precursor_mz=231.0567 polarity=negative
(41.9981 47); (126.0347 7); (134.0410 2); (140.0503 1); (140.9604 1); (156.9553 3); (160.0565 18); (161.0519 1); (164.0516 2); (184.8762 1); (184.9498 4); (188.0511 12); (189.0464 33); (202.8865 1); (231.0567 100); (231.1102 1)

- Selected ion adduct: [M-H]-
- What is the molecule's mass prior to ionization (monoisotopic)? 232.0648
- What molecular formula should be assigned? C12H9FN2O2
- Chemical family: Indoles
- Which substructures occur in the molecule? imide; benzene ring; indole; aryl fluoride
- Proposed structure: O=C1CC(c2c[nH]c3ccc(F)cc23)C(=O)N1
- Instrument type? Orbitrap ID-X
- Collision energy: NCE 20/30/60 merged
